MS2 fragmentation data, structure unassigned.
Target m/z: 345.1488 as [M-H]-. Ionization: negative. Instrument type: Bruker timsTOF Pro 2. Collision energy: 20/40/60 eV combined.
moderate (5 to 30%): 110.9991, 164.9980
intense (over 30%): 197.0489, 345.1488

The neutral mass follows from [M-H]- as 345.1488 + 1.0073 = 346.1561 Da.
Against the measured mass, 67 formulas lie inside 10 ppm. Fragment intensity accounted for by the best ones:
C18H23ClN4O +0.1 ppm, 100%
C15H26N2O5S -0.5 ppm, 100%
C17H23N4O2P +0.6 ppm, 100%
Explained-intensity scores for C18H23ClN4O and C15H26N2O5S are indistinguishable; the molecular formula is C18H23ClN4O (+0.1 ppm, RDBE 9).
The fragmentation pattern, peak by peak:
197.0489 C9H10ClN2O-, loss of C9H12N2
110.9991 C6H4Cl-, loss of C12H18N4O
Annotation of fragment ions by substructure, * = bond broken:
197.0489 *N(*)C(=O)NC(C)c1ccc(Cl)cc1
110.9991 *c1ccc(Cl)cc1
Structure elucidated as CC(NC(=O)N1CCCC1Cc1ccnn1C)c1ccc(Cl)cc1; its formula is C18H23ClN4O.
